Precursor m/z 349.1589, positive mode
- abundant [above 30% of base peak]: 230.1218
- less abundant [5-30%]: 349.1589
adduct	[M+H]+
neutral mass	348.1508
formula	C18H24N2O3S
fragments	230.1218 C11H20NO2S+
smiles	CS(=O)(=O)CC1(CN2CCCCC2c2nc3ccccc3o2)CC1
name	2-(1-{[1-(methanesulfonylmethyl)cyclopropyl]methyl}piperidin-2-yl)-1,3-benzoxazole
instrument	Bruker timsTOF Pro 2
collision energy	20 eV
ccs	178.8
